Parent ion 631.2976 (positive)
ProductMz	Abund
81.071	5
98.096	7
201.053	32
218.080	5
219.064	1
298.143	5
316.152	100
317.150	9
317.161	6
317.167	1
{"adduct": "[2M+H]+", "formula": "C16H20F3NO2", "fragments": "316.152 C16H21F3NO2+, 98.096 C6H12N+, 81.071 C6H9+", "smiles": "O=C(NC1CCCC1CO)c1ccc(CCC(F)(F)F)cc1", "instrument": "Bruker timsTOF Pro 2", "collision_energy": "20/40/60 eV combined", "ccs": "247.1"}
